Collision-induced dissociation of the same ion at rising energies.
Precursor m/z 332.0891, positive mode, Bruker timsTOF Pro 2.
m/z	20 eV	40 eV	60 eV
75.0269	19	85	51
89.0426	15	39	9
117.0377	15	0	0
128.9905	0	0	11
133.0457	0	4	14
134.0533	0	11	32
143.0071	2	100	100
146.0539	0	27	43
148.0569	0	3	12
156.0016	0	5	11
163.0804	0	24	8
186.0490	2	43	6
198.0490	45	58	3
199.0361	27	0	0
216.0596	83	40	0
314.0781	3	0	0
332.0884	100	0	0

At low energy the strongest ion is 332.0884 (C15H20ClFNO2S+), but at high energy 143.0071 (C7H5ClF+) outgrows it.
Q: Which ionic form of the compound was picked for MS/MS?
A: [M+H]+
Q: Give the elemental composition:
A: C15H19ClFNO2S
Q: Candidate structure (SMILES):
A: CSC(C)CC(=O)NC1CCOC1c1ccc(Cl)c(F)c1
